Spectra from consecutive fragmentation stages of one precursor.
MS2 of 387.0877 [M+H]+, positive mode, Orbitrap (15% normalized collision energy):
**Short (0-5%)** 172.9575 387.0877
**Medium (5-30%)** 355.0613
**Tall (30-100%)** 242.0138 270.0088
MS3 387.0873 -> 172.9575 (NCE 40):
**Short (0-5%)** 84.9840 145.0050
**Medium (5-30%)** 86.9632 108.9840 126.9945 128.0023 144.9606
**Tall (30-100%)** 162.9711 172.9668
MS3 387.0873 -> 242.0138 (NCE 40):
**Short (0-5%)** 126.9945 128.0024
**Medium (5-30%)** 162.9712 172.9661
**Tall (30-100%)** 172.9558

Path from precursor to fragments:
C17H21Cl2N2O4+ -(C6H11NO3)-> C11H10Cl2NO+
Q: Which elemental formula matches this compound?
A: C17H20Cl2N2O4
Q: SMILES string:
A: COC(=O)C(C)CNC(=O)C1CCCN1C(=O)c1cc(Cl)cc(Cl)c1
